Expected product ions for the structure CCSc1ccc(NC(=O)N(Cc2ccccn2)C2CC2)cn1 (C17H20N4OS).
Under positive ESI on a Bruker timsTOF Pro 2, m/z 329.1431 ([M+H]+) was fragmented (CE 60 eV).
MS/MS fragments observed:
BIG PEAKS (>30%)	92.0498 [C6H6N+] / 153.0122 [C6H5N2OS+] / 119.0244 [C6H3N2O+] / 93.0573 [C6H7N+]
MID-SIZE PEAKS (5-30%)	230.0750 / 91.0294 [C5H3N2+] / 160.0195 / 98.0942 / 204.0605 [C10H10N3S+] / 187.0361 / 152.0059 [C6H4N2OS+] / 231.0946 / 202.0439 / 121.0407 [C6H5N2O+] / 228.0628
SMALL PEAKS (<5%)	117.0584 [C8H7N+] / 214.0451 [C11H8N3S+]
